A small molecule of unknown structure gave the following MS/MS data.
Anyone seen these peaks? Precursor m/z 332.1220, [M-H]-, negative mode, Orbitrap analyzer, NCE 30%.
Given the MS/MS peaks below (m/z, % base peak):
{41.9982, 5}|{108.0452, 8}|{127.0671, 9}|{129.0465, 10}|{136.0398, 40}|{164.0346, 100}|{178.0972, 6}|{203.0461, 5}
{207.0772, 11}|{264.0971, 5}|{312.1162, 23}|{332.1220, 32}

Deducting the [M-H]- adduct from the precursor gives 332.1220 + 1.0073 = 333.1293 Da.
5 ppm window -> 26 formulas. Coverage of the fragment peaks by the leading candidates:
C9H19ClF3N7O +0.3 ppm, 96%
C8H19F3N7O2P +0.8 ppm, 79%
C12H15N9O3 -1.5 ppm, 81%
C14H18F3N3O3 -2.3 ppm, 98%
C15H22F2NO3P -3.8 ppm, 82%
Equal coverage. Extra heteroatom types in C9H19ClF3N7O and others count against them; C14H18F3N3O3 stands (-2.3 ppm, RDBE 6).
Reading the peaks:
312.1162 C14H16F2N3O3-, loss of hydrogen fluoride (FH)
207.0772 C10H11N2O3-, loss of C4H6F3N
164.0346 C8H6NO3-, loss of C6H11F3N2
136.0398 C7H6NO2-, loss of C7H11F3N2O
127.0671 C6H8FN2-, loss of C8H9F2NO3
Candidate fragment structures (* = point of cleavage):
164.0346 *C(=O)C(C)NC(=O)c1ccoc1
136.0398 *C(C)NC(=O)c1ccoc1
ID: CC(NC(=O)c1ccoc1)C(=O)N1CCN(CC(F)(F)F)CC1  FORMULA: C14H18F3N3O3
